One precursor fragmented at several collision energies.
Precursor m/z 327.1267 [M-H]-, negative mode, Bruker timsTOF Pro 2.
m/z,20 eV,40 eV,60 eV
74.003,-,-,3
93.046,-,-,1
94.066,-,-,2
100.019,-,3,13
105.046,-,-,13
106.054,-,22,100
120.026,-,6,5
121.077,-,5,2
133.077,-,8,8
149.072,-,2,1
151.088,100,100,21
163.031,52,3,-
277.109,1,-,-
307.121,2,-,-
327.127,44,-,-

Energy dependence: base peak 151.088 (C8H11N2O-) at low CE -> 106.054 (C6H6N2-) at high CE.
Formula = C17H17FN4O2
Smiles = N#Cc1cc(C(=O)NCC2CCCOC2c2cn[nH]c2)ccc1F
